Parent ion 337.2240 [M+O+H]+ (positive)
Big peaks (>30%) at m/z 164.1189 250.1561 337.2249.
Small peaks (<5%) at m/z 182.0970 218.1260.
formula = C17H28N4O2
smiles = COCCC(=O)N1CCCC(c2[nH]ncc2CN2CCCC2)C1
instrument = Bruker timsTOF Pro 2
collision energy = 20 eV
ccs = 175.8
